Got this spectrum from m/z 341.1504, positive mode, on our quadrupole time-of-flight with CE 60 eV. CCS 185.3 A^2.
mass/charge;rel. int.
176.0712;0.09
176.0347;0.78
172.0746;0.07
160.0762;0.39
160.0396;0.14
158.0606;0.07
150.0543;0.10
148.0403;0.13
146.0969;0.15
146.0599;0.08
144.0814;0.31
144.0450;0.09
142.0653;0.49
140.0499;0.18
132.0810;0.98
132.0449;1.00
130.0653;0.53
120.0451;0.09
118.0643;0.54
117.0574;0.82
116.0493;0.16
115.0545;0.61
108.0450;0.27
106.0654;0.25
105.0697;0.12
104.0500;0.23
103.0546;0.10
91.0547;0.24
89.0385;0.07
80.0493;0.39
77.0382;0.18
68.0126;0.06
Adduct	[M+H]+
Candidate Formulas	C14H23F3N2O2S (-0.3 ppm), C19H20N2O4 (+2.4 ppm), C11H24N4O6S (+4.3 ppm), C11H22ClF5N4 (-6.4 ppm); 62 CHNOPSFCl formulas within 10 ppm
Formula	C19H20N2O4
Groups	ester, amide, benzene ring
Smiles	CCOC(=O)c1ccc2c(c1)CCCN2C(=O)c1cc(C2CC2)no1
